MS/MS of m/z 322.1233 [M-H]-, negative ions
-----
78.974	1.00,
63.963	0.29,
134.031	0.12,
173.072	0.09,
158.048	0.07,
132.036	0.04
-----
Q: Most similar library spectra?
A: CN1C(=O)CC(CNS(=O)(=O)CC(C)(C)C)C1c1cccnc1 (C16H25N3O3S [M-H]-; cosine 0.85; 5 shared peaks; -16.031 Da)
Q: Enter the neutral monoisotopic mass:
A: 323.1304
Q: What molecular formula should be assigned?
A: C15H21N3O3S
Q: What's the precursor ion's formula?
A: C15H20N3O3S-
Q: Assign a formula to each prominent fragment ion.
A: 173.072 C10H9N2O-; 158.048 C9H6N2O-; 132.036 C4H8N2OS-; 78.974 HNO2S-; 63.963 O2S-
Q: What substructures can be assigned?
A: lactam; sulfonamide; pyridine
Q: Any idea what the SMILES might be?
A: CN1C(=O)CC(CNS(=O)(=O)CC2CC2)C1c1ccncc1
Q: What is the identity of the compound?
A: 1-cyclopropyl-N-{[(2R,3S)-1-methyl-5-oxo-2-(pyridin-4-yl)pyrrolidin-3-yl]methyl}methanesulfonamide
Q: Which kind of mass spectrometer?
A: Bruker timsTOF Pro 2
Q: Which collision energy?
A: 60 eV
Q: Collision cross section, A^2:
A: 177.2
